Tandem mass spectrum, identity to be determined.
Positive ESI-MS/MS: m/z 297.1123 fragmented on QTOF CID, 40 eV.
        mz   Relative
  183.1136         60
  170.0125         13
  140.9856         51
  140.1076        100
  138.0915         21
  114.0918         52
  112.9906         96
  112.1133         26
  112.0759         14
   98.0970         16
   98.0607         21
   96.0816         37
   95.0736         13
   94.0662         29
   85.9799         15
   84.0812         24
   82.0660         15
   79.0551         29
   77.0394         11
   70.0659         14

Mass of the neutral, [M+H]+ basis: 297.1123 - 1.0073 = 296.1050 Da
Taking C13H17ClN4O2 from the 41 candidates at 10 ppm (+3.4 ppm error, RDBE 7).
Given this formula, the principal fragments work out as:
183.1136 C9H15N2O2+, loss of C4H3ClN2
140.9856 C5H2ClN2O+, loss of C8H16N2O
140.1076 C8H14NO+, loss of C5H4ClN3O
114.0918 C6H12NO+, loss of C7H6ClN3O
112.9906 C4H2ClN2+, loss of C9H16N2O2
Fragment-to-structure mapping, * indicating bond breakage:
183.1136 *C(=O)NCC1CN(C2CC2)CCO1
140.9856 *C(=O)c1ncncc1Cl
140.1076 *CC1CN(C2CC2)CCO1
114.0918 *CN(CCO*)C1CC1
Formula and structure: C13H17ClN4O2; O=C(NCC1CN(C2CC2)CCO1)c1ncncc1Cl
